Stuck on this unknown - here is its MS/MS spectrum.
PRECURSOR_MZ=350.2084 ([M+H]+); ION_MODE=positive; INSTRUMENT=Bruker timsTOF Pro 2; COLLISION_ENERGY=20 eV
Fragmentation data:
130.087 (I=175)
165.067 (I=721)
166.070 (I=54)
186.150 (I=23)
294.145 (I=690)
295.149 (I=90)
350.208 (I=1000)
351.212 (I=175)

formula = C18H27N3O4
smiles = COc1ccc(NC(=O)N2CCC(C(=O)OC(C)(C)C)CC2)c(C)n1
name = tert-butyl 1-[(6-methoxy-2-methylpyridin-3-yl)carbamoyl]piperidine-4-carboxylate
